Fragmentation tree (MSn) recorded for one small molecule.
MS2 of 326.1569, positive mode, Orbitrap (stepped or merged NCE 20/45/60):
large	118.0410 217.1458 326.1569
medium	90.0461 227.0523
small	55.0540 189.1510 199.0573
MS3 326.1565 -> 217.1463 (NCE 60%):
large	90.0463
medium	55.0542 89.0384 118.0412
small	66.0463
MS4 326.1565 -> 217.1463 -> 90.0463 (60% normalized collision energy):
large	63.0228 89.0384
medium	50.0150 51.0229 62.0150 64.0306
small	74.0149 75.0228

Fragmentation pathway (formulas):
C20H24NOS+ -(C6H5S)-> C14H19NO+ -(C7H13NO)-> C7H6+
1. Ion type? [M+H]+
2. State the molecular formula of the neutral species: C20H23NOS
3. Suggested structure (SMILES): O=C(c1ccc(CSc2ccccc2)cc1)N1CCCCCC1
